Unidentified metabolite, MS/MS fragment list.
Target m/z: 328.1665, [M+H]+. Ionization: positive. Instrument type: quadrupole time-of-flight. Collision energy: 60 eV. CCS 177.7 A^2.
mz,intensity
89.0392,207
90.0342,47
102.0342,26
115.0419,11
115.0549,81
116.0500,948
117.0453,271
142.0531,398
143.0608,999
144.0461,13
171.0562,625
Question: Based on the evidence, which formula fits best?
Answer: C18H21N3O3
Question: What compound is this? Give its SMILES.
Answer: O=C(O)CCC1CCCN(C(=O)c2ccc(-n3cccn3)cc2)C1
